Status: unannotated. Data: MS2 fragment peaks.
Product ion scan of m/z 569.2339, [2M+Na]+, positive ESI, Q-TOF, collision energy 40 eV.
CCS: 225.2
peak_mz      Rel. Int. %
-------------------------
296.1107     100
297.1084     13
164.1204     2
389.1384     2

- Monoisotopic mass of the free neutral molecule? 273.1226
- What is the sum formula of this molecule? C13H15N5O2
- Suggested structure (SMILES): CC1(O)CC(NC(=O)c2ccnc(-n3cncn3)c2)C1
